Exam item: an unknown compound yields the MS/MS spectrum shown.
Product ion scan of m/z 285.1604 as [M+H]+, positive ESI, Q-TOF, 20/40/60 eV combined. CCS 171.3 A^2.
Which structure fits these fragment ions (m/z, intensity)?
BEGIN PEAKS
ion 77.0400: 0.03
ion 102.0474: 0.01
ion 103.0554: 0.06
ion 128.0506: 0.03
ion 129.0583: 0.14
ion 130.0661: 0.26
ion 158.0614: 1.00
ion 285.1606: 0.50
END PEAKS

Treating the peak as [M+H]+ leaves a neutral of 285.1604 - 1.0073 = 284.1531 Da.
10 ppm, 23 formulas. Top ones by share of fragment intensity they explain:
C8H22FN6O2P +1.9 ppm, 91%
C17H20N2O2 +2.3 ppm, 98%
C7H18F2N8O2 +3.7 ppm, 85%
C12H21ClN6 +5.3 ppm, 70%
Fragment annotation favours C17H20N2O2, with a +2.3 ppm error and RDBE of 9.
How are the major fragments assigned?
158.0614 C10H8NO+, loss of C7H13NO
130.0661 C9H8N+, loss of C8H13NO2
129.0583 C9H7N+, loss of C8H14NO2
Assign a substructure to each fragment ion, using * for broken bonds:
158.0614 *C(=O)c1cccc2ncccc12
130.0661 *c1cccc2ncccc12
129.0583 *c1cccc2ncccc12
Identification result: [(2S,4S)-2-methyl-1-(quinoline-5-carbonyl)piperidin-4-yl]methanol (C17H20N2O2) with SMILES CC1CC(CO)CCN1C(=O)c1cccc2ncccc12.
